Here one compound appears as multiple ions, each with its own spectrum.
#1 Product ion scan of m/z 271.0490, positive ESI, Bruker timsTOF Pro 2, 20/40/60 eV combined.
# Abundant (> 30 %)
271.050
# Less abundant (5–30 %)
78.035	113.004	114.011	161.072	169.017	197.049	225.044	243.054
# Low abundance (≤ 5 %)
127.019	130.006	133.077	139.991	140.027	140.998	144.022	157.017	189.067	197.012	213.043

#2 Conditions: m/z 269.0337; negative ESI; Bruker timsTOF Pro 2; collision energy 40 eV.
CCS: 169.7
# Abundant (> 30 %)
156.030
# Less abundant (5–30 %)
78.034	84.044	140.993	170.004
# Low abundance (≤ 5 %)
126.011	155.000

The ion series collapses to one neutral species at 270.0417 from 271.0490 as [M+H]+; 270.0410 from 269.0337 as [M-H]-.
Formula: C11H11ClN2O4
Fragments: from the [M+H]+ precursor, 243.054 C10H12ClN2O3+, 225.044 C10H10ClN2O2+, 197.049 C9H10ClN2O+, 114.011 C5H5ClN+, 78.035 C5H4N+
Smiles: O=C(NC1CCOC1C(=O)O)c1ccncc1Cl
Name: rac-(2R,3S)-3-(3-chloropyridine-4-amido)oxolane-2-carboxylic acid
